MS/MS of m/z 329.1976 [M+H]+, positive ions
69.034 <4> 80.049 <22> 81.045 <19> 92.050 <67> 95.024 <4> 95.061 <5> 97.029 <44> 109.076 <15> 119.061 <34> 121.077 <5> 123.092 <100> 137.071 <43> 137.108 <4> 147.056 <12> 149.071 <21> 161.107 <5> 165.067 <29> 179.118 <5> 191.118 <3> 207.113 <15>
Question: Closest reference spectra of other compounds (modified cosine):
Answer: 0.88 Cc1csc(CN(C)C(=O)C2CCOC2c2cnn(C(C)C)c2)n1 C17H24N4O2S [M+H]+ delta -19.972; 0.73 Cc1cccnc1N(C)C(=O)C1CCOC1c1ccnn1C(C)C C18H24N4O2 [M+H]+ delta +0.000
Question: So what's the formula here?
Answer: C18H24N4O2
Question: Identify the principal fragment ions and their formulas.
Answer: 137.071 C7H9N2O+, 123.092 C7H11N2+, 119.061 C7H7N2+, 97.029 C5H5O2+, 92.050 C6H6N+
Question: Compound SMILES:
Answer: CC(C)n1cc(C2OCCC2C(=O)N(C)Cc2ccccn2)cn1
Question: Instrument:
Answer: Bruker timsTOF Pro 2
Question: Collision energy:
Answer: 40 eV
Question: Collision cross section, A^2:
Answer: 172.2
